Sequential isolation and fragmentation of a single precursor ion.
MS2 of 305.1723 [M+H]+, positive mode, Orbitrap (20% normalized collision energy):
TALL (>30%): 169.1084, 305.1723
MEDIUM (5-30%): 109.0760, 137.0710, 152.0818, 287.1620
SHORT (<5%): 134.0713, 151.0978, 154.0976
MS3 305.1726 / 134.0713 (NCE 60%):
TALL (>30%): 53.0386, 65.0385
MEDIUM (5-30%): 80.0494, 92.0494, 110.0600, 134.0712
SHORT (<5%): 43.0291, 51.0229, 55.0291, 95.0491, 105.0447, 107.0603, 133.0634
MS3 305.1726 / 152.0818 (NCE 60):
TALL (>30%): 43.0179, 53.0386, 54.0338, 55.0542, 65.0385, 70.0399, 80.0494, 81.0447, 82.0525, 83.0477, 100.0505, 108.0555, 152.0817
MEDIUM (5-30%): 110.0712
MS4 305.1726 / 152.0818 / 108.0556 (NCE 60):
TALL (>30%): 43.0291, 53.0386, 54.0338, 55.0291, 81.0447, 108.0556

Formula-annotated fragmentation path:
C14H21N6O2+, minus C7H13N3O2 gives C7H8N3+
C14H21N6O2+, minus C7H11N3O gives C7H10N3O+, minus C2H4O gives C5H6N3+
Which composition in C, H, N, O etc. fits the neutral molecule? C14H20N6O2. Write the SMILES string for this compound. Cc1cc(C)n(CC(=O)NCC2CCC(c3ncn[nH]3)O2)n1.
